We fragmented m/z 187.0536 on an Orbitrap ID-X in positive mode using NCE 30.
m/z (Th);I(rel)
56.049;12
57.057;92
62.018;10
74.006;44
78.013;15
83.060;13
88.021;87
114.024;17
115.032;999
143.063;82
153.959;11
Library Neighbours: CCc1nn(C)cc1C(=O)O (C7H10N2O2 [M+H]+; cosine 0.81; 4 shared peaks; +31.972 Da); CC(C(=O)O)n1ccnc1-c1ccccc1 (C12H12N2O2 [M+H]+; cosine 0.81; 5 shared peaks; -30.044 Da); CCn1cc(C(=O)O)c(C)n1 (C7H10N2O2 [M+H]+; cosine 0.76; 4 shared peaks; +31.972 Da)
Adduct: [M+H]+
Candidate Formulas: C7H10N2O2S (+0.1 ppm), C5H4F2N6 (-1.2 ppm), C6H12ClFO3 (+2.3 ppm), C7H7F5 (-2.5 ppm), C15H6 (-3.4 ppm); 6 CHNOPSFCl formulas within 5 ppm
Formula: C7H10N2O2S
Neutral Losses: CO2 (carbon dioxide) to 143.063
Class: Organoheterocyclic compounds > Azoles > Imidazoles
Smiles: CCOC(=O)n1ccn(C)c1=S
Name: Carbimazole
